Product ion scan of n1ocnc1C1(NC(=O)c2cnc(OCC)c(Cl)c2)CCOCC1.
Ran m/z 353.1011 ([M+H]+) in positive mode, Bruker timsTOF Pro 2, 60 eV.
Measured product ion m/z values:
质荷比 相对强度 归属
72.9853 70
99.9961 31 C4H3ClN+
109.0293 4 C6H5O2+
111.9962 5 C5H3ClN+
123.0549 4 C6H7N2O+
127.9905 100 C5H3ClNO+
155.9849 97 C6H3ClNO2+
CCS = 181.6
